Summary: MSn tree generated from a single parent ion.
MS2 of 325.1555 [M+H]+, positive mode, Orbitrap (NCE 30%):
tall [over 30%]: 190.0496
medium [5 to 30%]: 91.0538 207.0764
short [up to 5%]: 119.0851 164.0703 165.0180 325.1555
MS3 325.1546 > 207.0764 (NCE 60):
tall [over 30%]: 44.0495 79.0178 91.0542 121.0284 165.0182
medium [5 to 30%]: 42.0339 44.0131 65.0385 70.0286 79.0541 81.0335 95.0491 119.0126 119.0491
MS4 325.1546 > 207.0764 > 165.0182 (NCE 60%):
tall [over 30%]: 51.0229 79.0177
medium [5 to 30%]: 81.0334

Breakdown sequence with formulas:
C19H21N2O3+ -(C9H10)-> C10H11N2O3+
Q: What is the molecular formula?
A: C19H20N2O3
Q: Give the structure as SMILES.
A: CC(CNC(=O)c1ccc2c(c1)C(=O)NCCO2)c1ccccc1
